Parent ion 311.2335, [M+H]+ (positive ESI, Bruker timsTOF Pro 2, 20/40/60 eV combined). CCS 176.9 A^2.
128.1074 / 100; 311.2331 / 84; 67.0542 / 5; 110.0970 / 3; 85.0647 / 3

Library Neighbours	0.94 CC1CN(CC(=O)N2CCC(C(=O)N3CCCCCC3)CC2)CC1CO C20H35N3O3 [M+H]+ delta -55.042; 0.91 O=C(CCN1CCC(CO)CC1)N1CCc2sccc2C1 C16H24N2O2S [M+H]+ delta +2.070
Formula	C17H30N2O3
Fragments	128.1074 C7H14NO+, 67.0542 C5H7+
Groups	amide; alcohol; tertiary amine; piperidine
Smiles	OC1CCCC1N(C)CC(=O)N1CCCC2C(O)C(C)(C)C21
